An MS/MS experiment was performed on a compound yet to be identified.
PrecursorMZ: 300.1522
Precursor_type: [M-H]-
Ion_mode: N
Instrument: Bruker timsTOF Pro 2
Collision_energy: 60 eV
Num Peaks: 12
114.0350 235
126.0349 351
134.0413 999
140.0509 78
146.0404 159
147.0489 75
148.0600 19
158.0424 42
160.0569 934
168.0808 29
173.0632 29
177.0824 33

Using [M-H]-, the arithmetic 300.1522 + 1.0073 gives 301.1595 Da for M.
There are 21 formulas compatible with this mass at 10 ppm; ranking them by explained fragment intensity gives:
C17H20FN3O +1.4 ppm, 99%
C7H21F2N9S -4.6 ppm, 86%
C10H17F2N9 +6.6 ppm, 84%
C7H18F3N9O +2.8 ppm, 83%
The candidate C17H20FN3O wins on explained fragment intensity; error +1.4 ppm, RDBE 9.
Fragments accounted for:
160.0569 C10H7FN-, loss of C7H12N2O
147.0489 C9H6FN-, loss of C8H13N2O
146.0404 C9H5FN-, loss of C8H14N2O
140.0509 C10H6N-, loss of C7H13FN2O
134.0413 C8H5FN-, loss of C9H14N2O
126.0349 C9H4N-, loss of C8H15FN2O
114.0350 C8H4N-, loss of C9H15FN2O
Cleavage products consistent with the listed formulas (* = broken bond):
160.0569 *CCc1c[nH]c2ccc(F)cc12
147.0489 *Cc1c[nH]c2ccc(F)cc12
146.0404 *Cc1c[nH]c2ccc(F)cc12
140.0509 *CCc1c[nH]c2ccc(*)cc12
Confirmed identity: 3-cyclopropyl-1-[2-(5-fluoro-1H-indol-3-yl)ethyl]-3-(prop-2-en-1-yl)urea, C17H20FN3O, C=CCN(C(=O)NCCc1c[nH]c2ccc(F)cc12)C1CC1
